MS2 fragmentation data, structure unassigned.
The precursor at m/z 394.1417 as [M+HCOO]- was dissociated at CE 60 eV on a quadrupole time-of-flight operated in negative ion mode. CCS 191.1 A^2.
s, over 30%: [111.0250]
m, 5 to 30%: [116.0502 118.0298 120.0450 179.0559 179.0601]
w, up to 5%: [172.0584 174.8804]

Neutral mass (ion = [M+HCOO]-): 394.1417 - 44.9982 = 349.1435 Da.
Mass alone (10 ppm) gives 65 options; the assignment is C17H20FN3O4, error -0.8 ppm, RDBE 9.
Observed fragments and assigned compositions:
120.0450 C7H6NO-, loss of C11H15FN2O5
118.0298 C7H4NO-, loss of C11H17FN2O5
111.0250 C6H4FO-, loss of C12H17N3O5
Bond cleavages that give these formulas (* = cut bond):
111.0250 *Oc1ccccc1F
Taken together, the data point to CCC(Oc1ccccc1F)C(=O)N1CC(O)CC1c1nc(C)no1 (C17H20FN3O4).
Mirror-image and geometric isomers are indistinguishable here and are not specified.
